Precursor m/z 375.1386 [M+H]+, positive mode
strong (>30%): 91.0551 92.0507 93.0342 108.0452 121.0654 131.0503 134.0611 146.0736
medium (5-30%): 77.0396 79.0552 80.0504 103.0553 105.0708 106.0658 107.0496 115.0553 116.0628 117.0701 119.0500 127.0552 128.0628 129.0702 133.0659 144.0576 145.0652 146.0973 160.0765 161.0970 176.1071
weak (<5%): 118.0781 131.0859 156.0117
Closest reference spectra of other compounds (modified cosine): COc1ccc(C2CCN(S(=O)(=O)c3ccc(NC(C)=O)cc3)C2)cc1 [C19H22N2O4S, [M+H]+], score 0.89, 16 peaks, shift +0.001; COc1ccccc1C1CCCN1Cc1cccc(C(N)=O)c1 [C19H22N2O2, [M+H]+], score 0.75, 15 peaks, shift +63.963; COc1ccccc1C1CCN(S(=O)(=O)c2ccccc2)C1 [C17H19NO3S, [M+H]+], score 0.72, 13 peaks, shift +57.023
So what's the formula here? C19H22N2O4S
Structure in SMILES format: COc1ccccc1C1CCN(S(=O)(=O)c2ccc(NC(C)=O)cc2)C1
MS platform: Bruker timsTOF Pro 2
CE: 60 eV
Collision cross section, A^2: 186.3
